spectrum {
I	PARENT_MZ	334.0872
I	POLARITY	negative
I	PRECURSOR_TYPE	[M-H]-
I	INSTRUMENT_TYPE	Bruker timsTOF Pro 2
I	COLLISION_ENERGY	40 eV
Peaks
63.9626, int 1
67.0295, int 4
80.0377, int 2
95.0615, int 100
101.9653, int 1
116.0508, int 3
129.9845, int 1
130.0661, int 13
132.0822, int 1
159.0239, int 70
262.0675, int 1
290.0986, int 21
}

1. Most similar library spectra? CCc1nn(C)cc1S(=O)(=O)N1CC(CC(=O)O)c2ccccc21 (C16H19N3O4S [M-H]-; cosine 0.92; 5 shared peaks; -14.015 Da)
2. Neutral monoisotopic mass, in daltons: 335.0940
3. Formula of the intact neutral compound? C15H17N3O4S
4. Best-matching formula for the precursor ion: C15H16N3O4S-
5. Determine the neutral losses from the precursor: CO2 (carbon dioxide) to 290.0986
6. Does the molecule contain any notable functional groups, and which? carboxylic acid; aniline nitrogen; sulfonamide; benzene ring; pyrazole
7. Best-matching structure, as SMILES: CCn1cc(S(=O)(=O)N2CC(CC(=O)O)c3ccccc32)cn1
